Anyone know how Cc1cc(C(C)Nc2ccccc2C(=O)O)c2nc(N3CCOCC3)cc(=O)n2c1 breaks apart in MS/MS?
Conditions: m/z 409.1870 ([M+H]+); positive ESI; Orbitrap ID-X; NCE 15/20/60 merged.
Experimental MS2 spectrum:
#m/z	RelativeIntensity	label
88.0757	157	C4H10NO+
142.0527	48	C9H6N2+
148.0758	38	C9H10NO+
157.0761	293	C10H9N2+
159.0918	55	C10H11N2+
161.0711	51	C9H9N2O+
175.0869	181
185.0711	363	C11H9N2O+
186.1027	32	C11H12N3+
230.1292	49	C13H16N3O+
272.1396	1000	C15H18N3O2+
